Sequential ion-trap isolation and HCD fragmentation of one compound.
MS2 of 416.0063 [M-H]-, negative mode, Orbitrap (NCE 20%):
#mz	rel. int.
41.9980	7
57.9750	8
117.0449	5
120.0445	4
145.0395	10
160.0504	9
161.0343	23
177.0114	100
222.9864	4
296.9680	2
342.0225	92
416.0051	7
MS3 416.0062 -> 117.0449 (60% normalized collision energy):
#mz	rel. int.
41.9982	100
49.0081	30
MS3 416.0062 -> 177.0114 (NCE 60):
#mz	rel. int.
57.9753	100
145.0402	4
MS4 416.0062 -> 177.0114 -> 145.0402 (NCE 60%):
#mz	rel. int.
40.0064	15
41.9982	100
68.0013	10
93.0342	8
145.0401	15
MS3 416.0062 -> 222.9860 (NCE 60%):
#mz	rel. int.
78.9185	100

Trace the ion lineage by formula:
C18H15BrN3O2S- -(C10H10BrNO)-> C8H5N2OS- -(S)-> C8H5N2O-
1. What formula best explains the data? C18H16BrN3O2S
2. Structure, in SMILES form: Cc1cc(Br)cc(C)c1NC(=O)Cn1nc(-c2ccccc2)oc1=S
3. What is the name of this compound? N-(4-bromo-2,6-dimethylphenyl)-2-(5-phenyl-2-thioxo-1,3,4-oxadiazol-3(2H)-yl)acetamide
